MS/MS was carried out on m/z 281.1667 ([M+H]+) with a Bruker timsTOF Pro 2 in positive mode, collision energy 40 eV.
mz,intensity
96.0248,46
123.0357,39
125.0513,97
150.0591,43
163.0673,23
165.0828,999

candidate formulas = C17H25ClO (+0.1 ppm), C15H21FN2O2 (+2.6 ppm), C15H24N2OS (-5.4 ppm), C10H24N4O3S (+9.0 ppm), C12H25FN2O2S (-9.5 ppm); 13 CHNOPSFCl formulas within 10 ppm
formula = C15H21FN2O2
precursor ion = C15H22FN2O2+
fragments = 165.0828 C9H10FN2+; 125.0513 C6H6FN2+; 96.0248 C5H3FN+
smiles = CC1(O)CCOCC1C1CCCN1c1ncccc1F
name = 3-[1-(3-fluoropyridin-2-yl)pyrrolidin-2-yl]-4-methyloxan-4-ol
